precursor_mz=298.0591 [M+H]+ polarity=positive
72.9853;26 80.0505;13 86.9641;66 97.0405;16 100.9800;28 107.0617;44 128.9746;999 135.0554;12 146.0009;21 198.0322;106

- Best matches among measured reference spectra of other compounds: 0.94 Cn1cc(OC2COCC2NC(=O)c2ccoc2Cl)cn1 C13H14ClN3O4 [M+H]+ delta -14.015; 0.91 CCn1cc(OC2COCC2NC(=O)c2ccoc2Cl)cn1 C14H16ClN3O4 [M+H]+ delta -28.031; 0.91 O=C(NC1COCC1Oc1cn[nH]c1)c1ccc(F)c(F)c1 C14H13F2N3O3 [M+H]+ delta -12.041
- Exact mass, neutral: 297.0516
- Which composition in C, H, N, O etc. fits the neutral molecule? C12H12ClN3O4
- Assign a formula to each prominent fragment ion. 198.0322 C9H9ClNO2+; 128.9746 C5H2ClO2+
- Translate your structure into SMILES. c1[nH]ncc1OC1COCC1NC(=O)c1ccoc1Cl
- Instrument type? Bruker timsTOF Pro 2
- Which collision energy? 40 eV
- Collision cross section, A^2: 157.1
